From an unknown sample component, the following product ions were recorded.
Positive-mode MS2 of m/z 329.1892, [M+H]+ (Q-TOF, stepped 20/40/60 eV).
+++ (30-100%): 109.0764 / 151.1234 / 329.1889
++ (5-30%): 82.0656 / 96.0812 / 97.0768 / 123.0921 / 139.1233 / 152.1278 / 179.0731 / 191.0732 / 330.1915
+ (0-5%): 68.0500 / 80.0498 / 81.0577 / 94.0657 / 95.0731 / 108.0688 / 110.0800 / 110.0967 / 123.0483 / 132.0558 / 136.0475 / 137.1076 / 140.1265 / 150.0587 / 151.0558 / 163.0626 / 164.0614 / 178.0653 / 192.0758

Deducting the [M+H]+ adduct from the precursor gives 329.1892 - 1.0073 = 328.1819 Da.
Tolerance 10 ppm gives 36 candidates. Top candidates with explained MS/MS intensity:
C16H28N2O3S -0.4 ppm, 83%
C14H22F2N6O -1.2 ppm, 78%
C17H21FN6 +2.3 ppm, 85%
C12H24N8OS +7.8 ppm, 80%
C19H24N2O3 +9.8 ppm, 75%
Fragment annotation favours C17H21FN6, with a +2.3 ppm error and RDBE of 10.
Fragments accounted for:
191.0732 C9H8FN4+, loss of C8H14N2
179.0731 C8H8FN4+, loss of C9H14N2
151.1234 C9H15N2+, loss of C8H7FN4
139.1233 C8H15N2+, loss of C9H7FN4
123.0921 C7H11N2+, loss of C10H11FN4
109.0764 C6H9N2+, loss of C11H13FN4
97.0768 C5H9N2+, loss of C12H13FN4
94.0657 C6H8N+, loss of C11H14FN5
Substructures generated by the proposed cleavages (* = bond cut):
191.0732 *CNc1ccc(F)c(-c2nc[nH]n2)c1
179.0731 *Nc1ccc(F)c(-c2nc[nH]n2)c1
151.1234 *Cc1c(C)nn(CCC)c1C
139.1233 *c1c(C)nn(CCC)c1C
Structure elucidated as CCCn1nc(C)c(CNc2ccc(F)c(-c3nc[nH]n3)c2)c1C; its formula is C17H21FN6.
